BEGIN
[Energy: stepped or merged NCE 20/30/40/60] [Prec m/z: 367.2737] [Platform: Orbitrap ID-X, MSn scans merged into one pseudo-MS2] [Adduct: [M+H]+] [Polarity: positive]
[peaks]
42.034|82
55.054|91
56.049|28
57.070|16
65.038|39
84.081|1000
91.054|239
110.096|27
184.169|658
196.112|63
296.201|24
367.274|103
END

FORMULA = C24H34N2O
DIAGNOSTIC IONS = 91.054 = benzyl/tropylium
CLASS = Phenylmethylamines
SMILES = CC(C)COCC(CN(Cc1ccccc1)c1ccccc1)N1CCCC1
NAME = bepridil
